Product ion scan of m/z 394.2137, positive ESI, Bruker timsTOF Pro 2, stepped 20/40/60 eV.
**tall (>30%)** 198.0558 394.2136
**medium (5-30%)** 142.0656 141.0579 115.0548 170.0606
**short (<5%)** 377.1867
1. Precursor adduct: [M+H]+
2. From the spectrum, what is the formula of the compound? C23H27N3O3
3. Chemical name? 2-{2-[4-(pyridin-3-yloxy)benzoyl]-decahydroisoquinolin-6-yl}acetamide
4. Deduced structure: NC(=O)CC1CCC2CN(C(=O)c3ccc(Oc4cccnc4)cc3)CCC2C1
